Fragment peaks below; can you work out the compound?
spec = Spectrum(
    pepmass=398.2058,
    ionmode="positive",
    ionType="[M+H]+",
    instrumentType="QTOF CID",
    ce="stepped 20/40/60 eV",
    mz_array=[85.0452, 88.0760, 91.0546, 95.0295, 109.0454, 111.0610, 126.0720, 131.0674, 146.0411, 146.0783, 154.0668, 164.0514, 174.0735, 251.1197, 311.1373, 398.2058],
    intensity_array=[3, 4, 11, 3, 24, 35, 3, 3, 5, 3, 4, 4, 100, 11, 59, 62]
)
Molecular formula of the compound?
C20H26F3N3O2
Can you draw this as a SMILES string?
O=C(NCC(c1ccccc1F)N1CCOCC1)N1CCC2(CC1)CC2(F)F
